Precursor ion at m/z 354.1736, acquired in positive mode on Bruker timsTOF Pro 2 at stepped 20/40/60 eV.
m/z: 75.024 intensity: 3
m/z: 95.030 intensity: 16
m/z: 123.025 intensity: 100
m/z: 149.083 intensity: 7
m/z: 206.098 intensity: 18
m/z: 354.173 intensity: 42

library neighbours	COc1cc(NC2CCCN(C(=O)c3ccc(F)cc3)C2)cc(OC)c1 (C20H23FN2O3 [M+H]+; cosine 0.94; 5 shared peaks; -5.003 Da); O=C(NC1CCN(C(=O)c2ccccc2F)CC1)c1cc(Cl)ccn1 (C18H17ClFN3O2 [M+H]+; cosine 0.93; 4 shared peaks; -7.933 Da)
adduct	[M+H]+
formula	C19H20FN5O
fragments	206.098 C12H13FNO+; 123.025 C7H4FO+; 95.030 C6H4F+
smiles	Cc1nnc(NC2CCN(C(=O)c3ccccc3F)CC2)c(C#N)c1C
